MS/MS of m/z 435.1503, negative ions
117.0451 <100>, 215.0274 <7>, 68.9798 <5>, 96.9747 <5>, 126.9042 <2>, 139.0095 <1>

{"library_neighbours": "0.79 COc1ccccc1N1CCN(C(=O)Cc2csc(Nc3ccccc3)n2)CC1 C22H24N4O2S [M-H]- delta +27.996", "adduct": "[M-H]-", "candidate_formulas": "C23H24N4O3S (+1.5 ppm), C20H22F6N2O2 (-2.2 ppm), C13H22F6N8S (-3.8 ppm); 110 CHNOPSFCl formulas within 5 ppm", "formula": "C23H24N4O3S", "smiles": "O=C(Cc1csc(Nc2ccccc2)n1)N1CCN(Cc2ccc3c(c2)OCO3)CC1", "instrument": "Orbitrap ID-X", "collision_energy": "NCE 60%"}
